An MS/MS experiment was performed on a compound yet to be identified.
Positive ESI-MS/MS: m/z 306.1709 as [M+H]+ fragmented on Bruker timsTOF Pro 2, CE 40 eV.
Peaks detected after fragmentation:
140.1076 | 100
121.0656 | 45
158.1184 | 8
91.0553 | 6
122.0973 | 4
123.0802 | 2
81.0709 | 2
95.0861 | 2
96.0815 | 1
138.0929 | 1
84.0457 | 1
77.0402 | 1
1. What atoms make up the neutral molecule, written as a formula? C17H23NO4
2. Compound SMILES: c1(CC(=O)N2CCCCC2CCC(=O)O)cccc(OC)c1
